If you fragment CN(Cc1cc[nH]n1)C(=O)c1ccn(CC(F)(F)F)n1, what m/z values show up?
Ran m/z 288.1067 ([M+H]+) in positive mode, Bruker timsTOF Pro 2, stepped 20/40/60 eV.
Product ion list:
tall:
177.028, 208.070
medium:
81.045, 288.107
short:
157.021, 83.011, 257.065, 190.059
CCS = 158.8
